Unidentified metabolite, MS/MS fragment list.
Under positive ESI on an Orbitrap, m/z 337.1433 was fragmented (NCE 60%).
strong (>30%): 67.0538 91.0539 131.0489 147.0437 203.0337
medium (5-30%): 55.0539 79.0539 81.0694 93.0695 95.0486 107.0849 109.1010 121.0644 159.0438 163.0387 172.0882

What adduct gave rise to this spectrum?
[M+H]+
Q: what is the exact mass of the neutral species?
336.1362
What's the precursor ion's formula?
C21H21O4+
Main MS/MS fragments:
203.0337 C11H7O4+; 159.0438 C10H7O2+; 109.1010 C8H13+; 107.0849 C8H11+; 93.0695 C7H9+; 91.0539 C7H7+; 79.0539 C6H7+; 67.0538 C5H7+
Give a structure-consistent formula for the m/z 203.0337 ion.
C11H7O4+
Which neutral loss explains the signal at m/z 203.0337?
C10H14
Anyone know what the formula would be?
C21H20O4
Ring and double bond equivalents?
12
Compound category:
Phenylpropanoids and polyketides > Coumarins and derivatives
Biosynthetic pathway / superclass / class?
Shikimates and Phenylpropanoids > Coumarins > Furocoumarins
Annotated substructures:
benzene ring; furan
Any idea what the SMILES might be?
C=C(C)C=CCC(C)=CCOc1c2ccoc2cc2oc(=O)ccc12
Can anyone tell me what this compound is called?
Anhydronotoptol
